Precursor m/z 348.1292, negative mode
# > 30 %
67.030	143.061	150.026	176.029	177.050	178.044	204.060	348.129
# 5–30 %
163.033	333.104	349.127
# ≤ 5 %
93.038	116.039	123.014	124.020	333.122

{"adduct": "[M-H]-", "candidate_formulas": "C14H22F2N3O3P (-0.6 ppm), C19H19N5S (+1.0 ppm), C19H16FN5O (+7.4 ppm); 64 CHNOPSFCl formulas within 10 ppm", "formula": "C19H19N5S", "fragments": "204.060 C10H10N3S-; 178.044 C8H8N3S-; 176.029 C8H6N3S-; 150.026 C7H6N2S-; 143.061 C9H7N2-", "smiles": "Cc1sc2ncnc(NC(C)c3cccc(-n4cccn4)c3)c2c1C", "instrument": "Bruker timsTOF Pro 2", "collision_energy": "40 eV", "ccs": "188.1"}
